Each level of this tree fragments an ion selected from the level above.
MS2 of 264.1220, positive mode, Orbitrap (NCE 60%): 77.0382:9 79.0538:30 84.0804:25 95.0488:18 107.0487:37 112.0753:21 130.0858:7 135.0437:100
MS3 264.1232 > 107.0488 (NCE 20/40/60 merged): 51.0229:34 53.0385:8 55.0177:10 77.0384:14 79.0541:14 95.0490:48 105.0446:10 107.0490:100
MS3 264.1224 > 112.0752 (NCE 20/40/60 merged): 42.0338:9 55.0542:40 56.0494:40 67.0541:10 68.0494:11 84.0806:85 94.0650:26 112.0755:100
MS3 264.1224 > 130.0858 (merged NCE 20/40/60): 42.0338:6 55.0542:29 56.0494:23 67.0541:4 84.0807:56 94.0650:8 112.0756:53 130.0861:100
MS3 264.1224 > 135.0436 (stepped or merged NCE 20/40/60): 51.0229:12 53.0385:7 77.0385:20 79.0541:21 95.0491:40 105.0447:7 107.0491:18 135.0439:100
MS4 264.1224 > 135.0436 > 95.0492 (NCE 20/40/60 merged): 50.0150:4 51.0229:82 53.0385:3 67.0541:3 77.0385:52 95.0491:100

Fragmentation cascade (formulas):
C14H18NO4+ -(C7H11NO3)-> C7H7O+
C14H18NO4+ -(C8H8O3)-> C6H10NO+
C14H18NO4+ -(C8H6O2)-> C6H12NO2+
C14H18NO4+ -(C6H11NO2)-> C8H7O2+ -(C2O)-> C6H7O+
What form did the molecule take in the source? [M+H]+. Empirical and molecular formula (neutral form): C14H17NO4. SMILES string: Cc1ccc(O)c(C(=O)N2CCC(C(=O)O)CC2)c1. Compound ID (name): 1-(2-hydroxy-5-methylbenzoyl)piperidine-4-carboxylic acid.
